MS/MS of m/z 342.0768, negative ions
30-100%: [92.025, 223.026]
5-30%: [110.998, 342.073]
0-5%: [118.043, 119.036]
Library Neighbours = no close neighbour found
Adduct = [M-H]-
Neutral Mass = 343.0836
Candidate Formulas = C16H14ClN5O2 (+1.4 ppm), C14H13N7O2S (-3.1 ppm), C18H14FNO5 (-4.4 ppm); 87 CHNOPSFCl formulas within 10 ppm
Formula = C16H14ClN5O2
Smiles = O=C(NCCNC(=O)c1nccn2ccnc12)c1ccc(Cl)cc1
Instrument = Bruker timsTOF Pro 2
Collision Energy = 20/40/60 eV combined
Ccs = 182.7
